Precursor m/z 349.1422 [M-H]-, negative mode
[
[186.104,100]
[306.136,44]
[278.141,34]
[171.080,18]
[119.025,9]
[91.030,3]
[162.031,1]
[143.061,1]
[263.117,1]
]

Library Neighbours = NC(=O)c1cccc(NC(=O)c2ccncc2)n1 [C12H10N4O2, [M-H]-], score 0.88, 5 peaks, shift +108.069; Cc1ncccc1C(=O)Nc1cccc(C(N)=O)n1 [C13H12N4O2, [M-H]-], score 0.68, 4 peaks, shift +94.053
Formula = C18H18N6O2
Groups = amide; pyridine; pyrazole
Name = 6-{6-cyclopropyl-1,3-dimethyl-1H-pyrazolo[3,4-b]pyridine-4-amido}pyridine-2-carboxamide
Smiles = Cc1nn(C)c2nc(C3CC3)cc(C(=O)Nc3cccc(C(N)=O)n3)c12
Instrument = Bruker timsTOF Pro 2
Collision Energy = 40 eV
Ccs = 190.7
